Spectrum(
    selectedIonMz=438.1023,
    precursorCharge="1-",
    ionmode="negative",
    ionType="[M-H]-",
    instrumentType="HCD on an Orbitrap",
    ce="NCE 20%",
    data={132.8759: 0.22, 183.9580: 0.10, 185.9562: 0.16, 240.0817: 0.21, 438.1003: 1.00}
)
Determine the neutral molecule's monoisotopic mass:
439.1099
Proposed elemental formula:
C23H19ClFN3O3
Give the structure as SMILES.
CC(=NNC(=O)COc1ccccc1Cl)c1ccc(NC(=O)c2cccc(F)c2)cc1
